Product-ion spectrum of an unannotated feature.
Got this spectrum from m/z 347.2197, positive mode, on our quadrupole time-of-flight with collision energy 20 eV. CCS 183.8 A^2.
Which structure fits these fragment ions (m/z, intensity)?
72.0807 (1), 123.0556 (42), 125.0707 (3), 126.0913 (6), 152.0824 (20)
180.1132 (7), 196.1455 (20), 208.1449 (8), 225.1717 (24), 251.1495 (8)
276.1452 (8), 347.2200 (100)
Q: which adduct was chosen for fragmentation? [M+H]+
Q: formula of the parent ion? C17H27N6O2+
Fragment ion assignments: 251.1495 C12H19N4O2+; 225.1717 C11H21N4O+; 196.1455 C10H18N3O+; 152.0824 C7H10N3O+; 123.0556 C6H7N2O+
How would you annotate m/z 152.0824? C7H10N3O+
Neutral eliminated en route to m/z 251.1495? C5H8N2
Anyone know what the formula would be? C17H26N6O2
Sum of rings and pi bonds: 8
Resolved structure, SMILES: c1(CCC(=O)NCC2OCCN(CC)C2c2ccnn2C)c[nH]cn1
